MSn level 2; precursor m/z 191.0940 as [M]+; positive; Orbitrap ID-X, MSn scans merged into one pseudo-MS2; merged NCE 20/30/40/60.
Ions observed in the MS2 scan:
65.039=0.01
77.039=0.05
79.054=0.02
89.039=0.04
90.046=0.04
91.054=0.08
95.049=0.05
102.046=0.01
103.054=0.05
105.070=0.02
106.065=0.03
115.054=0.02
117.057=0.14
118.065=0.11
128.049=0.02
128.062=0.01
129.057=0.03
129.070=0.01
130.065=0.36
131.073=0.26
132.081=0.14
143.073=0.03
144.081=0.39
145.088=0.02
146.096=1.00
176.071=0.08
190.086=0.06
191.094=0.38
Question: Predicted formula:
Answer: C11H13NO2
Question: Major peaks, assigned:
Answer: 146.096 C10H12N+, 144.081 C10H10N+, 130.065 C9H8N+
Question: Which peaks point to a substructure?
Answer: 91.054 = benzyl/tropylium, 77.039 = phenyl
Question: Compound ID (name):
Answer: 1-methyl-1,2,3,4-tetrahydroquinoline-3-carboxylic acid
Question: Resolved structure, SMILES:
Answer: CN1CC(C(=O)O)Cc2ccccc21
